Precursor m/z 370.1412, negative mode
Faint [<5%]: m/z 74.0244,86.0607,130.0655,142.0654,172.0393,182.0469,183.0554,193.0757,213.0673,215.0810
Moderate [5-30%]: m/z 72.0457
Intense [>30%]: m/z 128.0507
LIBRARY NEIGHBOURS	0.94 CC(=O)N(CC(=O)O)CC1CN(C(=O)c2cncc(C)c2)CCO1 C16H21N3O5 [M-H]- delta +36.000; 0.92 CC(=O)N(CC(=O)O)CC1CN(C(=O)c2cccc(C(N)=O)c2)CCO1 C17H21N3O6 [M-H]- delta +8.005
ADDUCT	[M-H]-
FORMULA	C19H21N3O5
SMILES	CC(=O)N(CC(=O)O)CC1CN(C(=O)c2ccc3ncccc3c2)CCO1
INSTRUMENT	Bruker timsTOF Pro 2
COLLISION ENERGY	60 eV
CCS	182.6
